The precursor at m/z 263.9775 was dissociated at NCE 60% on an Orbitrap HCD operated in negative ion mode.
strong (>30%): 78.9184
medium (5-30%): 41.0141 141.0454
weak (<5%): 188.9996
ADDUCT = [M-H]-
FORMULA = C10H8BrN3O
RDBE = 8
CLASS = Organoheterocyclic compounds > Diazines > Pyrimidines and pyrimidine derivatives
SMILES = Nc1nc(=O)c(Br)c(-c2ccccc2)[nH]1
